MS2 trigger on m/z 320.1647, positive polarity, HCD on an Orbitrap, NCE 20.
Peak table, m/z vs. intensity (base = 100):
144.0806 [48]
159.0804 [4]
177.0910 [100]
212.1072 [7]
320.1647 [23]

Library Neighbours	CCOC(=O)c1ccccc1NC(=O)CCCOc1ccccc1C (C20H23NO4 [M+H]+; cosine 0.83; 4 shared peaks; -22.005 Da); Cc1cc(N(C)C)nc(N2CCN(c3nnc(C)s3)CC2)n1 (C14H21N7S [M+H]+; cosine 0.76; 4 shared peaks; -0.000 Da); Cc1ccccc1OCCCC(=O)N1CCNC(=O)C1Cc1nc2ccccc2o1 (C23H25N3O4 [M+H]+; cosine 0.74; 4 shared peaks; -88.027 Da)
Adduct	[M+H]+
Formula	C21H21NO2
Groups	amide; methoxy; benzene ring
Smiles	COc1ccc(CCCC(=O)Nc2ccc3ccccc3c2)cc1
